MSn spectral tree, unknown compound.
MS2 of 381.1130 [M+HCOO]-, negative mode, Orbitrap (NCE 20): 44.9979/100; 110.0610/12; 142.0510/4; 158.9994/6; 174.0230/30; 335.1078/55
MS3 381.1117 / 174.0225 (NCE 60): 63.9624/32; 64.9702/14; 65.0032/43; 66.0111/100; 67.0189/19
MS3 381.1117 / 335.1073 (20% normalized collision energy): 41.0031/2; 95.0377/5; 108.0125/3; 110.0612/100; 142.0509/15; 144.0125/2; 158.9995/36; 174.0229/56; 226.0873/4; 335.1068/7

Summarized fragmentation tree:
C17H21N2O6S-, minus C11H13NO3 gives C6H8NO3S-
C17H21N2O6S-, minus CH2O2 gives C16H19N2O4S-
Molecular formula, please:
C16H20N2O4S
Structure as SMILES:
C(CCNC(=O)c1ccc(S(=O)(=O)N(C)C)o1)c1ccccc1
